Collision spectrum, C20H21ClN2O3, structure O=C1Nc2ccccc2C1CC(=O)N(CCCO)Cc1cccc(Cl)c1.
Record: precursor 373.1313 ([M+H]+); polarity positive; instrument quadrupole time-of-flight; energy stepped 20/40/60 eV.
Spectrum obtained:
# 5-30%
174.0558 [C10H8NO2+]	182.0741 [C10H13ClN+]	231.1137	270.0685 [C16H13ClNO+]
# above 30% of base peak
125.0163 [C7H6Cl+]	128.0504 [C9H6N+]	146.0611 [C9H8NO+]	200.0848 [C10H15ClNO+]	355.1216 [C20H20ClN2O2+]	373.1318 [C20H22ClN2O3+]
